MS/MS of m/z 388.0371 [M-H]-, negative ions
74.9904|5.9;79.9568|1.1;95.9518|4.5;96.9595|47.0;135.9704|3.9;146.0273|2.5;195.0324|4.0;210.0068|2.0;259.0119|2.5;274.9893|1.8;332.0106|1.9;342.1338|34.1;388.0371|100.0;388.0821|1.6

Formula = C11H19NO10S2
Fragments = 195.0324 C6H11O5S-, 135.9704 C2H2NO4S-, 96.9595 HO4S-, 95.9518 O4S-, 74.9904 C2H3OS-
Np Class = Amino acids and Peptides > Amino acid glycosides > Glucosinolates
Smiles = C=CC(O)CC(=NOS(=O)(=O)O)SC1OC(CO)C(O)C(O)C1O
Name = Progoitrin
Instrument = Orbitrap ID-X
Collision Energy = NCE 20%
